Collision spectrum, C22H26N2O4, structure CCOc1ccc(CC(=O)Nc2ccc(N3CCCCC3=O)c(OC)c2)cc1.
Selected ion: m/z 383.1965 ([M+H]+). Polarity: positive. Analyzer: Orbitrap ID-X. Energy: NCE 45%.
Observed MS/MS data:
107.0487 | 21 = C7H7O+
121.0645 | 33 = C8H9O+
135.0800 | 39 = C9H11O+
177.1022 | 25 = C10H13N2O+
221.1284 | 100 = C12H17N2O2+
327.1703 | 13 = C19H23N2O3+
339.1706 | 36 = C20H23N2O3+
383.1968 | 60 = C22H27N2O4+
